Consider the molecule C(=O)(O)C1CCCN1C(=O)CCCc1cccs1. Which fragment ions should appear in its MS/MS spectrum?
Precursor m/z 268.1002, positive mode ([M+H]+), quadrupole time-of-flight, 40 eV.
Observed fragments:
70.0656 15 C4H8N+
91.0547 12
97.0111 100 C5H5S+
111.0265 13 C6H7S+
116.0711 19 C5H10NO2+
125.0426 21 C7H9S+
135.0267 25 C8H7S+
153.0376 31 C8H9OS+
